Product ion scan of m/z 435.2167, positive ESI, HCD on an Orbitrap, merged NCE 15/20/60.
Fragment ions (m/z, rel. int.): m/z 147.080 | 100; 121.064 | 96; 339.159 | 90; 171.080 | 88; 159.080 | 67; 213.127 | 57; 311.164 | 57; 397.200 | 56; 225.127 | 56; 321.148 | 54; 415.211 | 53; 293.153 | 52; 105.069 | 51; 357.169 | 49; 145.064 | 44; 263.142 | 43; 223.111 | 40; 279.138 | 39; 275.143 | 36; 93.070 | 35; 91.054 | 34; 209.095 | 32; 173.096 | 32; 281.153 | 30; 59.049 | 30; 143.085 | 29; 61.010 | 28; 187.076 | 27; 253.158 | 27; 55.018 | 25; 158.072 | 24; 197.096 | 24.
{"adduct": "[M+H]+", "neutral_mass": "434.2105", "formula": "C24H31FO6", "smiles": "CC1(C)OC2CC3C4CCC5=CC(=O)C=CC5(C)C4(F)C(O)CC3(C)C2(C(=O)CO)O1", "name": "Triamcinolone acetonide"}
